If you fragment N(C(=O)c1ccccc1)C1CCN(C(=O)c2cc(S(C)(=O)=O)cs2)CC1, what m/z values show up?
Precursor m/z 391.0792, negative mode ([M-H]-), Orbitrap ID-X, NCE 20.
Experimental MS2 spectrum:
msms = [(78.9853, 21, "CH3O2S-"), (120.0447, 5, "C7H6NO-"), (160.9729, 10, "C5H5O2S2-"), (197.0274, 4), (229.0972, 4, "C13H13N2O2-"), (286.9911, 4), (311.0857, 7, "C17H15N2O2S-"), (391.0795, 100, "C18H19N2O4S2-")]
